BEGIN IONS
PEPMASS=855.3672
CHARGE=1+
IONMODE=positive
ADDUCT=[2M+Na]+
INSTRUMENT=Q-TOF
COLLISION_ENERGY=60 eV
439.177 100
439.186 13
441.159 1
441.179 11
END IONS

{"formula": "C21H28N4O3S", "precursor_ion": "C42H56N8NaO6S2+"}
